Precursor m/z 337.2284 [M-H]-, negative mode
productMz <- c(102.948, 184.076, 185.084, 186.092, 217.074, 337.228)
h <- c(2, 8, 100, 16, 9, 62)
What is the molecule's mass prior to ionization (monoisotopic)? 338.2358. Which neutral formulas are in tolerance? C22H30N2O (-0.4 ppm), C14H34N4O3S (+1.5 ppm), C17H30F4N2 (+3.4 ppm); 7 CHNOPSFCl formulas within 5 ppm. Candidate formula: C22H30N2O. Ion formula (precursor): C22H29N2O-. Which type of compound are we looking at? Organoheterocyclic compounds > Quinolines and derivatives. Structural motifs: tertiary amine, benzene ring, pyridine, pyrrolidine. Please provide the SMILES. Cc1[nH]c2c(C)cccc2c(=O)c1CN1CC2(C)CC1CC(C)(C)C2. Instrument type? Orbitrap ID-X, MSn scans merged into one pseudo-MS2. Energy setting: merged NCE 20/40/60.
